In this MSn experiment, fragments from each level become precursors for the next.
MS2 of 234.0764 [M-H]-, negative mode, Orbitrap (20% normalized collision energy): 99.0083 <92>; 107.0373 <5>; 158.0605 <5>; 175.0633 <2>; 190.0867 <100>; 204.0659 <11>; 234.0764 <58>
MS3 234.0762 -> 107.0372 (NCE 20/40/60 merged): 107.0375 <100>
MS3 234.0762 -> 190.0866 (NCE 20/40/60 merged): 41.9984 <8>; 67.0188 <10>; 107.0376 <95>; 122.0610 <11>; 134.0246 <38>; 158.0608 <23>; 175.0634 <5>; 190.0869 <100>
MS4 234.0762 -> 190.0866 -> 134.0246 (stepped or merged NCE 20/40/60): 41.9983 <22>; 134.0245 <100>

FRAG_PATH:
C12H12NO4- -(C6H7O3)-> C6H5NO-
C12H12NO4- -(CO2)-> C11H12NO2- -(C4H8)-> C7H4NO2-
Give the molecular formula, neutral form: C12H13NO4
Propose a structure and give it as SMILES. COc1ccccc1N1CC(C(=O)O)CC1=O
